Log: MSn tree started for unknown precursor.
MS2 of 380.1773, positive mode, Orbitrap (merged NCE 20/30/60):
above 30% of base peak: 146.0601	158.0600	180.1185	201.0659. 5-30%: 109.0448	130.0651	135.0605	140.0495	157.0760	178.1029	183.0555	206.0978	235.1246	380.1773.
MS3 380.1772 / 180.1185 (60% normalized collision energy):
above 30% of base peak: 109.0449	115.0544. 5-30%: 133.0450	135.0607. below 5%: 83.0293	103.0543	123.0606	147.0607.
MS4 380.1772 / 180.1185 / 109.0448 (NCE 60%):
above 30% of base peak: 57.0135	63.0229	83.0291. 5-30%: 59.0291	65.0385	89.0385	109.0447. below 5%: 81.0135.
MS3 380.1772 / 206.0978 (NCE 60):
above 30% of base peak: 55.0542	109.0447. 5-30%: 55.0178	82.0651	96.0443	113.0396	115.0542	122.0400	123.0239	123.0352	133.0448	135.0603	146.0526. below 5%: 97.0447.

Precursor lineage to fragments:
C22H23FN3O2+, minus C11H8N2O2 gives C11H15FN+, minus C4H9N gives C7H6F+
C22H23FN3O2+, minus C10H10N2O gives C12H13FNO+
Q: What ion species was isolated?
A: [M+H]+
Q: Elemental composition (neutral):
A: C22H22FN3O2
Q: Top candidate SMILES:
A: O=C(NCc1c[nH]c(=O)c2ccccc12)N1CCCCC1c1ccc(F)cc1
